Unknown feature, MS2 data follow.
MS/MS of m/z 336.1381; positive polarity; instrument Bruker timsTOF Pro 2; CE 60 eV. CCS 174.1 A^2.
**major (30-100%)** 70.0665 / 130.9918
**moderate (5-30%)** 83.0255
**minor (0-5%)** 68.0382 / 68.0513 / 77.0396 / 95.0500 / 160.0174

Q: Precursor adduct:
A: [M+H]+
Q: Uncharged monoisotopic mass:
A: 335.1304
Q: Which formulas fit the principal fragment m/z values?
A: 160.0174 C4H6N3O2S+; 130.9918 C3H3N2O2S+; 70.0665 C4H8N+
Q: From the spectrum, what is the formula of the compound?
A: C16H21N3O3S
Q: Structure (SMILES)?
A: CC(C)n1cc(S(=O)(=O)N2CCC(Oc3ccccc3)C2)cn1
